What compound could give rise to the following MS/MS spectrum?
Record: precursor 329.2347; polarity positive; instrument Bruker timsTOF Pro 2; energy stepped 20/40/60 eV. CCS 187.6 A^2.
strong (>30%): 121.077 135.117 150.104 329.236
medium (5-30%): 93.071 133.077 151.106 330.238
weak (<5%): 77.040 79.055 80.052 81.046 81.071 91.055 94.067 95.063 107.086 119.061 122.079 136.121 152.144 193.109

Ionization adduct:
[M+H]+
What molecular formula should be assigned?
C19H28N4O
What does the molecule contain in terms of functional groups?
amide; tertiary amine; pyrrolidine; pyrazole
Connectivity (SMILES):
O=C(CN1CCCC1c1ccn[nH]1)NC1C2CC3CC(C2)CC1C3
